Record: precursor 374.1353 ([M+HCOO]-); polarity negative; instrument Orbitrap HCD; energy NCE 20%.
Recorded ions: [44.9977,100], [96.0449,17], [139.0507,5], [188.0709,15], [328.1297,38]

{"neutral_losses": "CH2O2 (formic acid from the adduct) to 328.1297", "formula": "C17H19N3O4", "smiles": "COc1cccc(N2CC(NC(=O)NCc3ccco3)CC2=O)c1"}
